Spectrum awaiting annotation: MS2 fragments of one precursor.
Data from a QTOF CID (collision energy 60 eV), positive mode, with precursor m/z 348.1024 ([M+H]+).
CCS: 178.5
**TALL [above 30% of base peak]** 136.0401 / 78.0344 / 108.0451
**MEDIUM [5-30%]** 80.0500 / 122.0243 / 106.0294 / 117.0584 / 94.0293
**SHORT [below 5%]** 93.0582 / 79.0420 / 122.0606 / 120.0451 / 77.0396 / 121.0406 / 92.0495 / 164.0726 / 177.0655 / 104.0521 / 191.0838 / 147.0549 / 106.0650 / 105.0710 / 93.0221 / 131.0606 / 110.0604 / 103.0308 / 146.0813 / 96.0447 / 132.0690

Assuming [M+H]+, subtracting the adduct gives 348.1024 - 1.0073 = 347.0951 Da for the neutral.
86 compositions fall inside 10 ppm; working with C16H17N3O4S (+3.3 ppm; RDBE 10).
Proposed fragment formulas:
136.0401 C7H6NO2+, loss of C9H12N2O2S
122.0243 C6H4NO2+, loss of C10H14N2O2S
108.0451 C6H6NO+, loss of C10H12N2O3S
80.0500 C5H6N+, loss of C11H12N2O4S
78.0344 C5H4N+, loss of C11H14N2O4S
Cleaved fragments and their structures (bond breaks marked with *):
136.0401 *C(=O)c1cccnc1OC
122.0243 *Oc1ncccc1C(*)=O
108.0451 *c1cccnc1OC
80.0500 *c1cccnc1*
Everything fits 1-(2-methoxypyridine-3-carbonyl)-N-phenylazetidine-3-sulfonamide, C16H17N3O4S, SMILES COc1ncccc1C(=O)N1CC(S(=O)(=O)Nc2ccccc2)C1.
